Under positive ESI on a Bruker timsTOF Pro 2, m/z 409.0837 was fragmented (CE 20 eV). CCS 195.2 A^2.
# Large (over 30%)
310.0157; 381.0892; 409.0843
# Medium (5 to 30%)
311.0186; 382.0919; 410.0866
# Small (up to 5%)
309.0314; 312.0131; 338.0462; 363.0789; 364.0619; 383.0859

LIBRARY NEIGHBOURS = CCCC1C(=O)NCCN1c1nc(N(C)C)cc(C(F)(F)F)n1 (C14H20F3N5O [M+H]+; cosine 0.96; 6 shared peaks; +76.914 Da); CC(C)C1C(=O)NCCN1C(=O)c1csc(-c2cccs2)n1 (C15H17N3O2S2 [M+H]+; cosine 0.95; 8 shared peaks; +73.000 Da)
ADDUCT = [M+H]+
CANDIDATE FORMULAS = C19H13ClF4N4 (-0.2 ppm), C18H18Cl2N4O3 (+2.0 ppm), C14H22Cl2F3N2O2P (+4.0 ppm); 248 CHNOPSFCl formulas within 10 ppm
FORMULA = C18H18Cl2N4O3
FRAGMENTS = 381.0892 C17H19Cl2N4O2+, 310.0157 C13H10Cl2N3O2+
RDBE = 11
GROUPS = amide; lactam; benzene ring; piperazine; aryl chloride
SMILES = CCCC1C(=O)NCCN1C(=O)c1ccc(Oc2cccc(Cl)c2Cl)nn1
